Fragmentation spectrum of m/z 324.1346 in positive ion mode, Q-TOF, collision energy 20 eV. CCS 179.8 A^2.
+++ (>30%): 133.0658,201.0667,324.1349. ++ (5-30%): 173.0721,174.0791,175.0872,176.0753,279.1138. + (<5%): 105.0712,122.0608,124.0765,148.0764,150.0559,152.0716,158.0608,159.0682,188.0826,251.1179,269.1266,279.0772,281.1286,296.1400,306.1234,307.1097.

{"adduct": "[M+H]+", "neutral_mass": "323.1270", "precursor_ion": "C18H18N3O3+", "fragments": "279.1138 C17H15N2O2+, 201.0667 C11H9N2O2+, 175.0872 C10H11N2O+, 173.0721 C10H9N2O+, 133.0658 C9H9O+", "formula": "C18H17N3O3", "rdbe": "12", "groups": "benzene ring", "smiles": "c1cc2c(cc1Cc1noc(-c3noc4c3CCCC4)n1)CCO2", "name": "3-{3-[(2,3-dihydro-1-benzofuran-5-yl)methyl]-1,2,4-oxadiazol-5-yl}-4,5,6,7-tetrahydro-1,2-benzoxazole"}
